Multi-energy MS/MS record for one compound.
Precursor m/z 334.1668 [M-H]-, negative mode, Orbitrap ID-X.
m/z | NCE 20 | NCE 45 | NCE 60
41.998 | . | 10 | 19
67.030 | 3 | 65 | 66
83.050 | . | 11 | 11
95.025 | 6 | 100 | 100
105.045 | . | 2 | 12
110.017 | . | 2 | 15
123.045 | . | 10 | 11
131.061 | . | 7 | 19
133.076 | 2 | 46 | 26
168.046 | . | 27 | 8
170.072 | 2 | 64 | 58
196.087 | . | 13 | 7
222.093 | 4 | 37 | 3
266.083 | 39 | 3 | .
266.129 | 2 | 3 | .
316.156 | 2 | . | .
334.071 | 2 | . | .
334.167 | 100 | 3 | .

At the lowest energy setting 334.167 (C19H20N5O-) is the base peak; at the highest, 95.025 (C4H3N2O-) is.
Question: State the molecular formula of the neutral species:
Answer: C19H21N5O
Question: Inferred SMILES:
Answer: c1nc(N2CCC(C(O)c3ncc[nH]3)CC2)cnc1-c1ccccc1
